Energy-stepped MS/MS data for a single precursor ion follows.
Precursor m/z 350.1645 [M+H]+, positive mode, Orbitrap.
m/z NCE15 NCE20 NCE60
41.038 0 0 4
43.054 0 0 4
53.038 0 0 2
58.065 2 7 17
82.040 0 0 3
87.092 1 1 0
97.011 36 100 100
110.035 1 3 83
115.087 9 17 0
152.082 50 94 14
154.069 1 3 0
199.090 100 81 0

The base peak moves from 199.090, C9H15N2OS+, at the lowest energy to 97.011, C5H5S+, at the highest.
1. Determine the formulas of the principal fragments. 199.090 C9H15N2OS+, 152.082 C7H10N3O+, 115.087 C5H11N2O+, 110.035 C4H4N3O+, 97.011 C5H5S+, 58.065 C3H8N+
2. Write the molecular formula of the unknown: C16H23N5O2S
3. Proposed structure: CCCn1nccc1NC(=O)NC(CC)C(=O)NCc1cccs1
